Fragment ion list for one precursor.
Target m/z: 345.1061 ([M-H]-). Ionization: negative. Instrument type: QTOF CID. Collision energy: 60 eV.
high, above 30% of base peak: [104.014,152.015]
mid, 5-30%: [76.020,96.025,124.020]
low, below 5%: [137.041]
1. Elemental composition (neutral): C18H16F2N2O3
2. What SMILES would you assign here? O=C1CCC(C(=O)Nc2ccc(OCc3cccc(F)c3)c(F)c2)N1
